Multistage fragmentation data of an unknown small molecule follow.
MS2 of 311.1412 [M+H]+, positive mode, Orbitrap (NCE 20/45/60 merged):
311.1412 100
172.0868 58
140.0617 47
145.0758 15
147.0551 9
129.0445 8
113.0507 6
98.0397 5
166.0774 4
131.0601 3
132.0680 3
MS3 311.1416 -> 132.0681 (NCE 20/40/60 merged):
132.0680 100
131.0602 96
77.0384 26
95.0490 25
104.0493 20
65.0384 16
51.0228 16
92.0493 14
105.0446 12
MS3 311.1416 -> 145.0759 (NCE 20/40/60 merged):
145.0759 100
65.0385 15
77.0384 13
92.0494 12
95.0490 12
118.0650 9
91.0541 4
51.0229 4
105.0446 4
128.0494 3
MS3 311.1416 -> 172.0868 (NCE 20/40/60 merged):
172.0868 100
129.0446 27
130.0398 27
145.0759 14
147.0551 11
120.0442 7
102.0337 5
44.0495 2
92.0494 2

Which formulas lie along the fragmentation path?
C16H16FN6+ -(C6H6FN3)-> C10H10N3+
formula: C16H15FN6
smiles: Fc1cnc(N2CCN(c3cnc4ccccc4n3)CC2)nc1
name: 2-[4-(5-Fluoropyrimidin-2-yl)piperazin-1-yl]quinoxaline
